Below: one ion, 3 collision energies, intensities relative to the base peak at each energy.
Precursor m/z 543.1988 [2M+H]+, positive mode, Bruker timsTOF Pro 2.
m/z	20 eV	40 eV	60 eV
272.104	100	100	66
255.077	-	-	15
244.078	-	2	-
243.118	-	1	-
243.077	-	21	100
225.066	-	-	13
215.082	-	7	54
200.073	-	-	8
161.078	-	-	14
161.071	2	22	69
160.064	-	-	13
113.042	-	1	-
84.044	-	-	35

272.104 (C14H14N3O3+) rules the low-energy spectrum, and 243.077 (C13H11N2O3+) rules the high-energy one.
Which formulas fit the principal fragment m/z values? 272.104 C14H14N3O3+, 255.077 C14H11N2O3+, 243.077 C13H11N2O3+, 161.071 C9H9N2O+, 84.044 C4H6NO+. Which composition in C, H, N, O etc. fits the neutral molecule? C14H13N3O3. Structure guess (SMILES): O=C1CC(C(=O)Nc2ccc(-c3cnco3)cc2)CN1.
